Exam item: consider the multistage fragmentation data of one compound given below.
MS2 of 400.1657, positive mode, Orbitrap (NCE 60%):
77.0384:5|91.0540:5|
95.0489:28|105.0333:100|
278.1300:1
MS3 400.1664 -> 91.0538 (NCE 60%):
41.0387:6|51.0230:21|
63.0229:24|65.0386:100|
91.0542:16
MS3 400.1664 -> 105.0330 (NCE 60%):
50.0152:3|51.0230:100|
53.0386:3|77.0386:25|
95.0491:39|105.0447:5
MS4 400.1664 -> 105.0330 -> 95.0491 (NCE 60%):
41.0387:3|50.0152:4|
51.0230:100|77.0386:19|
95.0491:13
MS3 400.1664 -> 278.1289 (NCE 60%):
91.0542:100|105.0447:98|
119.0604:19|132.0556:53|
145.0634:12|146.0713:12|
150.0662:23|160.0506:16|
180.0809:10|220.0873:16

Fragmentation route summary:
C24H22N3O3+ -(C17H15N3O3)-> C7H7+
C24H22N3O3+ -(C17H17N3O2)-> C7H5O+
C24H22N3O3+ -(C7H6O2)-> C17H16N3O+
- Ionized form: [M+H]+
- what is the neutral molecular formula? C24H21N3O3
- SMILES: C(=O)(Nc1nc2cc(C(=O)O)ccc2n1CCCc1ccccc1)c1ccccc1
